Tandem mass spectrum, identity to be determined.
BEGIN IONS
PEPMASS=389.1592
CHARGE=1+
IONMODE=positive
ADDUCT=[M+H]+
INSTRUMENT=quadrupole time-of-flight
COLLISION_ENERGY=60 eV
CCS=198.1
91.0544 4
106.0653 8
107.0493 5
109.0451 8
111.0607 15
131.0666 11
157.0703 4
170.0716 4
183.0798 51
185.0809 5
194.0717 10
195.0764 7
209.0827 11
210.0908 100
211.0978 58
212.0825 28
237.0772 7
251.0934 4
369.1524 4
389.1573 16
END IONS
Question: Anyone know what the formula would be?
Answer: C20H19F3N4O
Question: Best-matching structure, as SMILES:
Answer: O=C(Nc1ccc(-c2cn3cccnc3n2)cc1)C1CCCCC1C(F)(F)F
Question: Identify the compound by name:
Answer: rac-(1R,2R)-N-(4-{imidazo[1,2-a]pyrimidin-2-yl}phenyl)-2-(trifluoromethyl)cyclohexane-1-carboxamide
